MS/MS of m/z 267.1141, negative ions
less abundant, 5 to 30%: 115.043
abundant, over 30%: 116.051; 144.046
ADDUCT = [M-H]-
NEUTRAL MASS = 268.1212
CANDIDATE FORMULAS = C16H16N2O2 (+0.7 ppm), C13H20ClF3 (+3.0 ppm), C13H17FN2O3 (-3.5 ppm), C9H21FN4S2 (+8.2 ppm), C10H21ClN2O4 (+8.9 ppm); 21 CHNOPSFCl formulas within 10 ppm
FORMULA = C16H16N2O2
FRAGMENTS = 144.046 C9H6NO-, 116.051 C8H6N-, 115.043 C8H5N-
SMILES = O=C(NCC1C2CCC21)c1cc2ccccc2[nH]c1=O
INSTRUMENT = Bruker timsTOF Pro 2
COLLISION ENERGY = 60 eV
CCS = 168.3
